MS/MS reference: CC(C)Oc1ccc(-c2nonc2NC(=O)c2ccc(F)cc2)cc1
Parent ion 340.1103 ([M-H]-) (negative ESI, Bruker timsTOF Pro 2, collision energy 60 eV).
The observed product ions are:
>30%: 163.031
5-30%: 95.030 [C6H4F-]; 107.030 [C7H4F-]; 120.025 [C7H3FN-]
<5%: 135.036
